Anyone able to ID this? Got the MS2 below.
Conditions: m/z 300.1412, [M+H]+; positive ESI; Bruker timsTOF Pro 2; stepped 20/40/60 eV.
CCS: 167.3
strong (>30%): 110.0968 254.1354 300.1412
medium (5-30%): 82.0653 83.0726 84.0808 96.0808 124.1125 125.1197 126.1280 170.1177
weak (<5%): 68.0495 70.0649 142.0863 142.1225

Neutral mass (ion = [M+H]+): 300.1412 - 1.0073 = 299.1339 Da.
A 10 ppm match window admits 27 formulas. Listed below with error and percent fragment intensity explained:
C10H17N7O4 -0.9 ppm, 100%
C12H20F3NO4 -1.7 ppm, 100%
C15H19F2NO3 +2.1 ppm, 100%
C18H18FNO2 +5.9 ppm, 100%
On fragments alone C15H19F2NO3 and C10H17N7O4 are a draw. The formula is C15H19F2NO3 (+2.1 ppm, RDBE 6).
Observed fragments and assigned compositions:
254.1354 C14H18F2NO+, loss of formic acid (or H2O + CO) (CH2O2)
170.1177 C9H16NO2+, loss of C6H4F2O
126.1280 C8H16N+, loss of C7H4F2O3
125.1197 C8H15N+, loss of C7H5F2O3
124.1125 C8H14N+, loss of C7H6F2O3
110.0968 C7H12N+, loss of C8H8F2O3
96.0808 C6H10N+, loss of C9H10F2O3
84.0808 C5H10N+, loss of C10H10F2O3; tetrahydropyridinium (piperidine type)
83.0726 C5H9N+, loss of C10H11F2O3
Likely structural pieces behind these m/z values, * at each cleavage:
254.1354 *C(CC)N1CCC(Oc2ccc(F)cc2F)CC1
170.1177 *C1CCN(C(CC)C(=O)O)CC1
126.1280 *C1CCN(C(*)CC)CC1
125.1197 *C1CCN(C(*)CC)CC1
We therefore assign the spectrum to CCC(C(=O)O)N1CCC(Oc2ccc(F)cc2F)CC1, a compound of formula C15H19F2NO3.
